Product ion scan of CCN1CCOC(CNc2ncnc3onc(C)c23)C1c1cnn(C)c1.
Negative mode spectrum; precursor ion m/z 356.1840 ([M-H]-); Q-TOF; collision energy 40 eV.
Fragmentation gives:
'106.041': 6 / '122.035': 8 / '135.032': 4 / '147.031': 9 / '148.039': 71 / '149.047': 38 / '161.047': 76 / '163.063': 5 / '191.057': 13 / '226.074': 5 /
'240.089': 7 / '241.097': 7 / '253.085': 45 / '267.101': 100 / '269.116': 17 / '356.185': 31
Ion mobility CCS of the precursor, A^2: 182.3
